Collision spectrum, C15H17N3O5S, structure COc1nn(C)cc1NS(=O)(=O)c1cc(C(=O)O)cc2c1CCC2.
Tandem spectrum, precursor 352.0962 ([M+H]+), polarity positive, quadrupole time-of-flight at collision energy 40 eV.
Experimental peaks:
mz,intensity,formula
95.025,198,C4H3N2O+
109.064,66,
112.051,75,C4H6N3O+
115.054,71,C9H7+
117.071,49,C9H9+
126.067,999,C5H8N3O+
161.060,85,C10H9O2+
210.079,52,
Ion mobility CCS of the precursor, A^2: 174.9
